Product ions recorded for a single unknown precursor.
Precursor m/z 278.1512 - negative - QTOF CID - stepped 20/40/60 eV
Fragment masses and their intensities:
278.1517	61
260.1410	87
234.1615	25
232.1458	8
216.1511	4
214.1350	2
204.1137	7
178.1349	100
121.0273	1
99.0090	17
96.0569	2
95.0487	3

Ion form [M-H]-; neutral M computed as 278.1512 + 1.0073 = 279.1585.
We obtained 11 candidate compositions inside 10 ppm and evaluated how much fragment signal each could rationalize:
C14H21N3O3 +0.7 ppm, 97%
C12H23F2N3S +1.4 ppm, 48%
C8H22N7O2P +4.4 ppm, 52%
m/z 216.1511 cannot arise from C8H22N7O2P, but from C14H21N3O3 it is readily C13H18N3-.
Given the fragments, C14H21N3O3 is the most plausible formula (+0.7 ppm; RDBE 6).
Major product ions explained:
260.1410 C14H18N3O2-, loss of water (H2O)
234.1615 C13H20N3O-, loss of carbon dioxide (CO2)
232.1458 C13H18N3O-, loss of formic acid (or H2O + CO) (CH2O2)
178.1349 C10H16N3-, loss of C4H4O3
99.0090 C4H3O3-, loss of C10H17N3
Output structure O=C(O)CCC(=O)Nc1cc(CC2CCCCC2)n[nH]1, formula C14H21N3O3.
